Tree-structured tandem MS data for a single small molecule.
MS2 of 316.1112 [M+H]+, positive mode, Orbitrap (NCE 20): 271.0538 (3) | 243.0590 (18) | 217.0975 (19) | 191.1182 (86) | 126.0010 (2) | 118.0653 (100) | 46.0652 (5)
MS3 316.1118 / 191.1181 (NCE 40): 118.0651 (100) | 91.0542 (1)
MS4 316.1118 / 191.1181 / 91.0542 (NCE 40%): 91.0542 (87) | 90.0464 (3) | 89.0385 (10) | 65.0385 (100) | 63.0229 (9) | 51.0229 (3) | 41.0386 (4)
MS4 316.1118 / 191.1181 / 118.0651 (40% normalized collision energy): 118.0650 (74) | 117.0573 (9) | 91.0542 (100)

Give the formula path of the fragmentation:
C16H18N3O2S+, minus C5H3NOS gives C11H15N2O+, minus C4H8N2O gives C7H7+
C16H18N3O2S+, minus C5H3NOS gives C11H15N2O+, minus C3H7NO gives C8H8N+
1. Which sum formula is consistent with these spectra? C16H17N3O2S
2. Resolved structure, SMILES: CCNC(=O)C1Cc2ccccc2N1C(=O)Nc1cccs1
